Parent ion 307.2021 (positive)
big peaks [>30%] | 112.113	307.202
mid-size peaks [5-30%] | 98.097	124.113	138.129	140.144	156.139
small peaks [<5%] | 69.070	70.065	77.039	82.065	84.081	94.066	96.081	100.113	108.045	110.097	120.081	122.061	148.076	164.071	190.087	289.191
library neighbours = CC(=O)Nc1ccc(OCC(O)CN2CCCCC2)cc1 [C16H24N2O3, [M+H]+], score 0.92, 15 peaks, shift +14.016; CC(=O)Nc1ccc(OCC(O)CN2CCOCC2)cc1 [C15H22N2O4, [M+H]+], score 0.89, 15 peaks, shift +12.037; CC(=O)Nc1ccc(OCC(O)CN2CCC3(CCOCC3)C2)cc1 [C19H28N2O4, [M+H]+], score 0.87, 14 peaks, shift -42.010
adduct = [M+H]+
formula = C17H26N2O3
fragments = 138.129 C9H16N+; 112.113 C7H14N+; 98.097 C6H12N+
smiles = N(C(C)=O)c1ccc(OCC(O)CN2CCC(C)CC2)cc1
instrument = Bruker timsTOF Pro 2
collision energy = 20/40/60 eV combined
ccs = 177.5
